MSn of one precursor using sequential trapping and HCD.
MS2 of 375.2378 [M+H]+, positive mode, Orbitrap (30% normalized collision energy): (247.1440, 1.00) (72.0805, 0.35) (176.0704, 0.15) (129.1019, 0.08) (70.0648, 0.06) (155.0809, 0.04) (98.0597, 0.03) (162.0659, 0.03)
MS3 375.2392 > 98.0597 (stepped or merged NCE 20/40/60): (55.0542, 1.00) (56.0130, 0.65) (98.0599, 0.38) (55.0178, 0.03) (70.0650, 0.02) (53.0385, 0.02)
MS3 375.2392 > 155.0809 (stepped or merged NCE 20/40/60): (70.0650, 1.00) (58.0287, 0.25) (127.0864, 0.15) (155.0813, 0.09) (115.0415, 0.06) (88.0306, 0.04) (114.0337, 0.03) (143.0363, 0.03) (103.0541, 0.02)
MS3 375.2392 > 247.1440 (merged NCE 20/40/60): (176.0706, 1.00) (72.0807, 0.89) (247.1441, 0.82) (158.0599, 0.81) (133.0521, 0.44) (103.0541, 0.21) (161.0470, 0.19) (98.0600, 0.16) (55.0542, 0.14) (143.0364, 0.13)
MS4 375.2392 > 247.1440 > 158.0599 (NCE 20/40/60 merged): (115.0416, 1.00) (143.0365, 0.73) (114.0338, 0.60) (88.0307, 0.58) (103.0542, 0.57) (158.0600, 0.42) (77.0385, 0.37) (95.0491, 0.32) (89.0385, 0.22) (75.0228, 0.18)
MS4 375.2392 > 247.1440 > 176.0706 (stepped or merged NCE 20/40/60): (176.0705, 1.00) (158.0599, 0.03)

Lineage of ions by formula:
C20H31N4O3+ -(C15H23N3O2)-> C5H8NO+
C20H31N4O3+ -(C13H20N2O)-> C7H11N2O2+
C20H31N4O3+ -(C6H12N2O)-> C14H19N2O2+ -(C4H11NO)-> C10H8NO+
C20H31N4O3+ -(C6H12N2O)-> C14H19N2O2+ -(C4H9N)-> C10H10NO2+
Formula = C20H30N4O3
Smiles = CNC(=O)C1CCCN1C(=O)NCC(c1cccc(OC)c1)N1CCCC1
